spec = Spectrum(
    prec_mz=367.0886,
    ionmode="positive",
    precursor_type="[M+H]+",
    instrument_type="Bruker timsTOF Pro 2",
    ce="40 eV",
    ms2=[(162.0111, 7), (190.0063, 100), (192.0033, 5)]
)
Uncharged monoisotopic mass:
366.0805
Formula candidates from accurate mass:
C10H10F4N8O3 (+0.3 ppm), C24H15O2P (+1.0 ppm), C17H19ClN2O3S (+2.3 ppm), C9H14F4N4O7 (+4.0 ppm), C15H18F3O5P (-8.4 ppm); 152 CHNOPSFCl formulas within 10 ppm
Anyone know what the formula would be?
C17H19ClN2O3S
For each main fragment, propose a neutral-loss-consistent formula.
190.0063 C10H5ClNO+; 162.0111 C9H5ClN+
Compound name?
4-(5-chloroquinoline-8-carbonyl)-7,7-dimethyl-1lambda6,4-thiazepane-1,1-dione
Top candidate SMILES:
CC1(C)CCN(C(=O)c2ccc(Cl)c3cccnc23)CCS1(=O)=O
